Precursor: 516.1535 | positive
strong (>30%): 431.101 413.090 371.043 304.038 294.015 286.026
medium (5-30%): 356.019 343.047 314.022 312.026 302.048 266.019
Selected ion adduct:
[M+H]+
What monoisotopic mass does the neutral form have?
515.1450
What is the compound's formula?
C21H24F3N5O5S
Structural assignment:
n1(C)c(=O)c2c(C(=O)N3CC(C)(O)CO3)c(Cc3c(C(F)(F)F)n[nH]c3C)sc2n(C(C)C)c1=O
MS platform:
Orbitrap ID-X
CE:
merged NCE 20/30/60
